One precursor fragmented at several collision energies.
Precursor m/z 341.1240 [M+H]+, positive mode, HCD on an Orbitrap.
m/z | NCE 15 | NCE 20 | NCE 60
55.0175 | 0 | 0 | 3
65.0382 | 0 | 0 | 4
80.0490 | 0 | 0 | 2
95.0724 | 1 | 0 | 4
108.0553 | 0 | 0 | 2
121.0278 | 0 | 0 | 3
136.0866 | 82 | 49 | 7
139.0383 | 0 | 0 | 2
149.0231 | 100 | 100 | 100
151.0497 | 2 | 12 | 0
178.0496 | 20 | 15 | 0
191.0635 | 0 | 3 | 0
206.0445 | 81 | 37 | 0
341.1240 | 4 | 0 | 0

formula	C17H16N4O4
smiles	CCn1cccc1-c1noc(CNC(=O)c2ccc3c(c2)OCO3)n1
